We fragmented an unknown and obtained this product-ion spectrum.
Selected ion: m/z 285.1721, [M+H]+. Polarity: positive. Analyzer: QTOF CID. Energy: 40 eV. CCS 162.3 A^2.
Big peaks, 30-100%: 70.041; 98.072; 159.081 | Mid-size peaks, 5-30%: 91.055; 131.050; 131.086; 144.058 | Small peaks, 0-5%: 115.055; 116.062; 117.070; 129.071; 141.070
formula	C16H20N4O
smiles	CCn1nncc1CNC(C)c1oc2ccccc2c1C
